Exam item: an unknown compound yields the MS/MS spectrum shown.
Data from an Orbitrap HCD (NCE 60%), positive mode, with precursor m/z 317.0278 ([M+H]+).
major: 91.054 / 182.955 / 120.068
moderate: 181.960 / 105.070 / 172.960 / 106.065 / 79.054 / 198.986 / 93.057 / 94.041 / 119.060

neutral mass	316.0211
precursor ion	C15H14BrN2O+
formula	C15H13BrN2O
smiles	O=C(Cc1ccccc1)NN=Cc1ccc(Br)cc1
